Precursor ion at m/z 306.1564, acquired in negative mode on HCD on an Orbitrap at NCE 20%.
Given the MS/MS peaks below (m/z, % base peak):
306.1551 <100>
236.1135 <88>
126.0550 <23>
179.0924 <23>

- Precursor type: [M-H]-
- Give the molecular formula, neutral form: C14H21N5O3
- Assign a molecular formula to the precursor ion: C14H20N5O3-
- Top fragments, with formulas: 236.1135 C10H14N5O2-, 179.0924 C8H11N4O-, 126.0550 C6H8NO2-
- Deduced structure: CCCC(=O)NCC(=O)Nc1cnc(N2CCOCC2)nc1
